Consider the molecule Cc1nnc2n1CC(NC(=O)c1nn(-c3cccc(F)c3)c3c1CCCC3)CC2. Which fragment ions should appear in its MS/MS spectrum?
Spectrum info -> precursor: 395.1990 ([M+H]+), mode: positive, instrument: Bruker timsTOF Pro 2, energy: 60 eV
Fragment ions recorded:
High: 243.093 [C14H12FN2O+]. Mid: 95.030 [C6H4F+]	122.040	136.087 [C7H10N3+]	148.056	173.052 [C10H6FN2+]	200.073	215.062 [C12H8FN2O+].
